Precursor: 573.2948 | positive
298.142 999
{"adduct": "[2M+Na]+", "formula": "C16H21NO3", "fragments": "298.142 C16H21NNaO3+", "instrument": "Bruker timsTOF Pro 2", "collision_energy": "40 eV", "ccs": "241.4"}
